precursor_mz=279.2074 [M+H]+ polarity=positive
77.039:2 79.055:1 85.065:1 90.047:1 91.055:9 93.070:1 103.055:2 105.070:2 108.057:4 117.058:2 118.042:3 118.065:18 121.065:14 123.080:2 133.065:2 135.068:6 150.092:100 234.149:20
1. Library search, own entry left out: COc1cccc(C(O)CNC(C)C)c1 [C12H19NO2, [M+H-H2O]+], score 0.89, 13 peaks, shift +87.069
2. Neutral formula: C16H26N2O2
3. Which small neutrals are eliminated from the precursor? C2H7N (dimethylamine or ethylamine) to 234.149
4. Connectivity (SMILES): c1cccc(OC)c1C(CNC(=O)CCCC)N(C)C
5. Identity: N-[2-(dimethylamino)-2-(2-methoxyphenyl)ethyl]pentanamide
6. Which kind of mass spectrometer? Bruker timsTOF Pro 2
7. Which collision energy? 20/40/60 eV combined
8. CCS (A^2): 169.6
